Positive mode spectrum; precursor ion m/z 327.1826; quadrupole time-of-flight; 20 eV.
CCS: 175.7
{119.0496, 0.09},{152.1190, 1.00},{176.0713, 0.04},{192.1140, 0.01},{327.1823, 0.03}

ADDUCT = [M+H]+
FORMULA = C18H22N4O2
FRAGMENTS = 176.0713 C10H10NO2+; 152.1190 C8H14N3+; 119.0496 C8H7O+
NAME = 2-methyl-N-{2-oxo-2-[3-(1H-pyrazol-5-yl)piperidin-1-yl]ethyl}benzamide
SMILES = Cc1ccccc1C(=O)NCC(=O)N1CCCC(c2ccn[nH]2)C1
